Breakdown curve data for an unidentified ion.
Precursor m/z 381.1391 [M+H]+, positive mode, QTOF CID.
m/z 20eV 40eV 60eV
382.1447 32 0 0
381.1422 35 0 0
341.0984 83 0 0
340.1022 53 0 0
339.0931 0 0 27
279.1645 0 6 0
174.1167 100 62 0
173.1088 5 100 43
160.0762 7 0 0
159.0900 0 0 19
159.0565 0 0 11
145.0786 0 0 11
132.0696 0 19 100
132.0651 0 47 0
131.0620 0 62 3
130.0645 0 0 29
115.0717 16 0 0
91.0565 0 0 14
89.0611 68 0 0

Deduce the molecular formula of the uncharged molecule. C20H20N4O2S. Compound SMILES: O=S(=O)(c1cnn(-c2ccccc2)c1)N1CCN(C2CC2)c2ccccc21. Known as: 1-cyclopropyl-4-[(1-phenyl-1H-pyrazol-4-yl)sulfonyl]-1,2,3,4-tetrahydroquinoxaline.
